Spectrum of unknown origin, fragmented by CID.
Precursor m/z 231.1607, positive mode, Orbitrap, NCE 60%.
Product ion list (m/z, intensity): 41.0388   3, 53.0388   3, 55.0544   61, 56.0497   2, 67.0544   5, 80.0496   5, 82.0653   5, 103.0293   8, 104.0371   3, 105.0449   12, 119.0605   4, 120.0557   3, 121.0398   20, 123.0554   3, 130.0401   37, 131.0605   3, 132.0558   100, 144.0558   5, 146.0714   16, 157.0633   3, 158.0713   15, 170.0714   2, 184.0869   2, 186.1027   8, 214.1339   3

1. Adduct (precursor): [M+H]+
2. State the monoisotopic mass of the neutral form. 230.1531
3. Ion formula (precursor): C13H19N4+
4. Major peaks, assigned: 158.0713 C9H8N3+; 146.0714 C8H8N3+; 132.0558 C7H6N3+; 130.0401 C7H4N3+; 55.0544 C4H7+
5. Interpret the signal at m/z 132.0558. C7H6N3+
6. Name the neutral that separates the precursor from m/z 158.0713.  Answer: C4H11N
7. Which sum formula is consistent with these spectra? C13H18N4
8. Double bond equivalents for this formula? 7
9. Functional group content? primary amine, aniline nitrogen, nitrile, pyridine, piperidine
10. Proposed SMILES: N#Cc1ccc(N2CCC(CCN)CC2)cn1
